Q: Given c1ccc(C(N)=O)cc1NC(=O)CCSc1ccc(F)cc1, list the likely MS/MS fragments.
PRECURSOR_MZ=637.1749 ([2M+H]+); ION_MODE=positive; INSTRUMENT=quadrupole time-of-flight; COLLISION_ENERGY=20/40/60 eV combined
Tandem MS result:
94.065	155	C6H8N+
137.071	999	C7H9N2O+
141.017	69	C7H6FS+
155.032	171	C8H8FS+
